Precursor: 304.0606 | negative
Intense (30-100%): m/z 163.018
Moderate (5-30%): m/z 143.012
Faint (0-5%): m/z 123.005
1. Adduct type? [M-H]-
2. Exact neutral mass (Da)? 305.0675
3. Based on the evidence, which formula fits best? C13H11F4NO3
4. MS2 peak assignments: 163.018 C7H3F4-, 143.012 C7H2F3-
5. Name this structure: 1-[4-fluoro-2-(trifluoromethyl)benzoyl]pyrrolidine-3-carboxylic acid
6. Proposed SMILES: c1(C(=O)N2CCC(C(=O)O)C2)ccc(F)cc1C(F)(F)F
7. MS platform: Bruker timsTOF Pro 2
8. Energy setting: 40 eV
9. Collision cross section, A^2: 161.5
